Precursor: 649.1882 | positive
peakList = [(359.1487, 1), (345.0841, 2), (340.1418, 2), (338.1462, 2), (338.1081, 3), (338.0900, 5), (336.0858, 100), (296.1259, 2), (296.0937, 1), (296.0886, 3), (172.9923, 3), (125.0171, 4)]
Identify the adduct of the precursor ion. [2M+Na]+. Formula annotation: C14H19NO5S. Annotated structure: COc1ccc2c(c1)CN(S(=O)(=O)CCCC(=O)O)CC2. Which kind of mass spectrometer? Bruker timsTOF Pro 2. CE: 40 eV. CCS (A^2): 243.9.
